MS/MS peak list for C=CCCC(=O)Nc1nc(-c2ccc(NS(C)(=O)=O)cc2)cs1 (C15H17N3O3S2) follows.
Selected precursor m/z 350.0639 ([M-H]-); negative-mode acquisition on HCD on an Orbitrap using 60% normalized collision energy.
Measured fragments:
**Big peaks, > 30 %** 123.0563
**Mid-size peaks, 5–30 %** 117.0457 / 147.0149 / 148.0227 / 189.0369 / 190.0447 [C9H8N3S-]
**Small peaks, ≤ 5 %** 41.0141 / 57.9753 / 65.0141 / 68.0013 / 70.9832 / 76.9699 [CHO2S-] / 156.0568 / 188.0291 [C9H6N3S-] / 216.0242 [C10H6N3OS-]
